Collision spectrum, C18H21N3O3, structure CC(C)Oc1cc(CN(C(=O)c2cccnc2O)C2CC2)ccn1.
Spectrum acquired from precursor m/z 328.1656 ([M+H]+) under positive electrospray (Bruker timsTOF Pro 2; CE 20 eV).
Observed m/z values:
- above 30% of base peak: 165.1030 [C9H13N2O+]; 286.1199 [C15H16N3O3+]
- 5-30%: 122.0242 [C6H4NO2+]
- below 5%: 268.1116 [C15H14N3O2+]; 327.1538; 328.1702 [C18H22N3O3+]
